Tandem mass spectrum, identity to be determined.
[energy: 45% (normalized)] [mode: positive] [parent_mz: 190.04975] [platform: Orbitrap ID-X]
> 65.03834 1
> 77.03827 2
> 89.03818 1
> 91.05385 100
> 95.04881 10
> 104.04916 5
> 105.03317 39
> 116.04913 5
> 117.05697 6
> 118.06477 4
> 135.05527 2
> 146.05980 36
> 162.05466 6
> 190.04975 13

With [M+H]+ as the ion type, we get M = 190.04975 - 1.0073 = 189.0425.
Candidate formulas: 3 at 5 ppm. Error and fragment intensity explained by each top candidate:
C8H9F2NS +0.5 ppm, 55%
C10H7NO3 -0.6 ppm, 99%
C5H8ClN5O +3.9 ppm, 1%
Discriminating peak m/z 146.05980: C10H7NO3 explains as C9H8NO+; C8H9F2NS has no candidate.
Best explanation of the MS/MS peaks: C10H7NO3 (-0.6 ppm, RDBE 8).
Consistent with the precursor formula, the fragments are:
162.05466 C9H8NO2+, loss of carbon monoxide (CO)
146.05980 C9H8NO+, loss of carbon dioxide (CO2)
118.06477 C8H8N+, loss of C2O3
117.05697 C8H7N+, loss of C2HO3
116.04913 C8H6N+, loss of C2H2O3
Cleavage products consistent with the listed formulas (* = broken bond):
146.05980 *c1cnc(-c2ccccc2)o1
Final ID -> O=C(O)c1cnc(-c2ccccc2)o1 | C10H7NO3
